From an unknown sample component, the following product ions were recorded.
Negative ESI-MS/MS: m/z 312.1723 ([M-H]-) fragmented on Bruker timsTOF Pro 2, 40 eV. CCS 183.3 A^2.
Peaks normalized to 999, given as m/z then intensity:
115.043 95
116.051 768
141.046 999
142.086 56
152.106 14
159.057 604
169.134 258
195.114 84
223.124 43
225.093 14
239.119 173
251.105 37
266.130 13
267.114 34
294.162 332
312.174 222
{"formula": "C18H23N3O2", "smiles": "CCNC(=O)C1(NC(=O)c2ccc3cc[nH]c3c2)CCCCC1", "name": "N-[1-(ethylcarbamoyl)cyclohexyl]-1H-indole-6-carboxamide"}
